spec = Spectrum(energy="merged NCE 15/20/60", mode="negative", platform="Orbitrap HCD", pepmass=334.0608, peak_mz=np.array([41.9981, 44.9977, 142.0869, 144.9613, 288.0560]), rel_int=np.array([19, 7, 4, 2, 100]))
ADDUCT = [M+HCOO]-
FORMULA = C13H17Cl2NO2
DIAGNOSTIC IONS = 41.9981 = cyanate
SMILES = C(CO)(CC(C)C)NC(=O)c1cc(Cl)cc(Cl)c1
